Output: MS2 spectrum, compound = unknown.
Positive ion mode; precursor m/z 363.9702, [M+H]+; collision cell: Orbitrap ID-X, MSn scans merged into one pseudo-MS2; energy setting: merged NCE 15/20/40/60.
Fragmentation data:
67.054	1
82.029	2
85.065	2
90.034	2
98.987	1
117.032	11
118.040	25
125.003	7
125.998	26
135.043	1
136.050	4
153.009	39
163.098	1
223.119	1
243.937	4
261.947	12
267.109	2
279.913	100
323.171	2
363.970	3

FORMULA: C11H11ClIN3O
SMILES: Clc1ccc2c(n1)c(I)nn2C1CCCCO1
